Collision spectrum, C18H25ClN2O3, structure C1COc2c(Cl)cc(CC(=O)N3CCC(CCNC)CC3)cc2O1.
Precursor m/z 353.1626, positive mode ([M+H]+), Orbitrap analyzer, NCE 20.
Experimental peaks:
353.162 100
322.120 6
183.021 2
143.154 12
112.112 72
